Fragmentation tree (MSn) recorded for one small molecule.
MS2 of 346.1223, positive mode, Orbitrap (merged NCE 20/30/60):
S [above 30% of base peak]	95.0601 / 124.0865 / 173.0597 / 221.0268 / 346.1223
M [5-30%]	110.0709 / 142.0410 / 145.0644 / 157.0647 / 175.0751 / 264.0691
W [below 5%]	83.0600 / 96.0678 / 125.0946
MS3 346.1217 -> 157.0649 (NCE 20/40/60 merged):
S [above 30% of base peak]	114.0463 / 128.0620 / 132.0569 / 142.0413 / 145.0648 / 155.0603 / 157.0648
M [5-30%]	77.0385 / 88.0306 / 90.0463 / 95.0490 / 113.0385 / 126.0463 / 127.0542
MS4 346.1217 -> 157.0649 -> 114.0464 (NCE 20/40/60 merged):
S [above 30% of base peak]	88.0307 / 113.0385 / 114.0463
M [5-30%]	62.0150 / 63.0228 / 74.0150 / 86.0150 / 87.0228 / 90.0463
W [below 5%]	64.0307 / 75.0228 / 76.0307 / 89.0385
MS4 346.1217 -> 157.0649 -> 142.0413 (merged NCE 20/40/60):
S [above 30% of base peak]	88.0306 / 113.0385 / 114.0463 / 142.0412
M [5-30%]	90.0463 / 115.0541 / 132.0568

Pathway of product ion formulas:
C17H20N3O3S+ -(C6H11N3O2S)-> C11H9O+ -(C2H3O)-> C9H6+
C17H20N3O3S+ -(C6H11N3O2S)-> C11H9O+ -(CH3)-> C10H6O+
Q: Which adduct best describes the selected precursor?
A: [M+H]+
Q: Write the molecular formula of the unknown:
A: C17H19N3O3S
Q: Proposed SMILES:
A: COc1ccc(S(=O)(=O)N(C)Cc2cnn(C)c2)c2ccccc12
